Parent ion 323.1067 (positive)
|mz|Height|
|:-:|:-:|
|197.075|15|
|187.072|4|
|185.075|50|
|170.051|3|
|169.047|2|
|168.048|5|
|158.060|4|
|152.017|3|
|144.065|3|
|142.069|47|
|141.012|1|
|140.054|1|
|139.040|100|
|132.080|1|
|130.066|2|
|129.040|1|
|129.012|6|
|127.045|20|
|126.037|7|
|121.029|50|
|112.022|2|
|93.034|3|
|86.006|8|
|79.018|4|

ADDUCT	[M+H]+
FORMULA	C15H18N2O4S
GROUPS	carboxylic acid, amide, furan, thiazole
SMILES	Cc1oc(CNC(=O)c2scnc2C(C)(C)C)cc1C(=O)O
INSTRUMENT	Bruker timsTOF Pro 2
COLLISION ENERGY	40 eV
CCS	181.2
